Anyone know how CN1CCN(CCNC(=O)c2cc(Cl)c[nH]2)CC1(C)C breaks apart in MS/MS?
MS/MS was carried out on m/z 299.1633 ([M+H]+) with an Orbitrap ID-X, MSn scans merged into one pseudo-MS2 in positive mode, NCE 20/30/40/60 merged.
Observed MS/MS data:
Dominant: m/z 171.032 [C7H8ClN2O+],127.990 [C5H3ClNO+],299.164 [C14H24ClN4O+]
Intermediate: m/z 72.984,90.010,44.049 [C2H6N+],82.029 [C4H4NO+],58.065 [C3H8N+],172.181 [C9H22N3+],99.995 [C4H3ClN+],48.984,129.138 [C7H17N2+]
Minor: m/z 242.106 [C11H17ClN3O+],214.074 [C9H13ClN3O+],155.154 [C9H19N2+]
